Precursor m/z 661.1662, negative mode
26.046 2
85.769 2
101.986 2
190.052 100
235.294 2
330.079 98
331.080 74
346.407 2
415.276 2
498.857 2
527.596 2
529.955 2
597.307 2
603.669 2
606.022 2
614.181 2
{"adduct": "[2M-H]-", "neutral_mass": "331.0878", "formula": "C17H17NO4S", "groups": "carboxylic acid, amide, benzene ring, thiophene", "smiles": "O=C(O)CCc1ccc(NC(=O)c2cc3c(s2)CCOC3)cc1", "instrument": "Bruker timsTOF Pro 2", "collision_energy": "40 eV", "ccs": "223.4"}
